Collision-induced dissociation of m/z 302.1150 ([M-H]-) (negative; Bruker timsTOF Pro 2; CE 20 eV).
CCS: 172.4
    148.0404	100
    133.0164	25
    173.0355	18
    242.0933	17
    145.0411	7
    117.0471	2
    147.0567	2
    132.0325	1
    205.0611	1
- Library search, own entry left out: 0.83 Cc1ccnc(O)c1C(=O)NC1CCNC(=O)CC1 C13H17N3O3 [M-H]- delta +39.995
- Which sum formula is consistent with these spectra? C15H17N3O4
- Identify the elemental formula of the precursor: C15H16N3O4-
- Fragment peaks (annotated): 242.0933 C13H12N3O2-; 173.0355 C9H5N2O2-; 148.0404 C8H6NO2-; 145.0411 C8H5N2O-; 133.0164 C7H3NO2-
- Write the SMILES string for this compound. COc1cc(C#N)ccc1OCC(=O)NC1CC(=O)N(C)C1
